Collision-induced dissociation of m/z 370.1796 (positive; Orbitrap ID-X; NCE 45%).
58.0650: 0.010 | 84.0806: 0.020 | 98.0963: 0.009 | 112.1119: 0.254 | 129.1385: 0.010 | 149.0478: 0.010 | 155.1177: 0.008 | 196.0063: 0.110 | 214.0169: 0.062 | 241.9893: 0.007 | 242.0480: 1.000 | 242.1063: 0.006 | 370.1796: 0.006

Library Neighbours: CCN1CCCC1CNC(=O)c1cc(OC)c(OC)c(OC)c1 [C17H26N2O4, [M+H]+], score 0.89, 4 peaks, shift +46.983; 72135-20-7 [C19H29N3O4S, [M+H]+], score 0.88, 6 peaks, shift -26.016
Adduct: [M+H]+
Neutral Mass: 369.1722
Formula: C17H27N3O4S
Fragments: 242.0480 C10H12NO4S+, 214.0169 C8H8NO4S+, 196.0063 C8H6NO3S+, 112.1119 C7H14N+
Smiles: CCN1CCCC1CNC(=O)c1cc(S(=O)(=O)CC)c(N)cc1OC
Name: amisulpride
